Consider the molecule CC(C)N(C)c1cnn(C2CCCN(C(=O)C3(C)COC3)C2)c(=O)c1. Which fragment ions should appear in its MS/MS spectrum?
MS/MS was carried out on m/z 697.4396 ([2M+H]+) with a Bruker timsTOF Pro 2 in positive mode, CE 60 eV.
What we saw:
strong (>30%): 349.224 [C18H29N4O3+]
medium (5-30%): 152.108 [C9H14NO+] 168.113 [C8H14N3O+] 182.118 [C10H16NO2+] 234.160 [C13H20N3O+] 266.150 319.214 [C17H27N4O2+]
weak (<5%): 84.081 [C5H10N+] 251.187 [C13H23N4O+] 277.167 [C14H21N4O2+] 331.213 [C18H27N4O2+]
Ion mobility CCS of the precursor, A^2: 260.3
